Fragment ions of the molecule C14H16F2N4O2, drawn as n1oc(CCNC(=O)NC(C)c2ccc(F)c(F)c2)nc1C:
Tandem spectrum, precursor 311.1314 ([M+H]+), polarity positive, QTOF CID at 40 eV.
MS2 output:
strong (>30%): 99.056 [C4H7N2O+] 141.052 [C8H7F2+]
medium (5-30%): 83.025 91.055 98.024 101.039 [C8H5+] 111.056 121.045 [C8H6F+] 128.083 [C5H10N3O+] 154.062 [C6H8N3O2+]
weak (<5%): 70.030 [C3H4NO+] 115.036 [C6H5F2+] 129.046
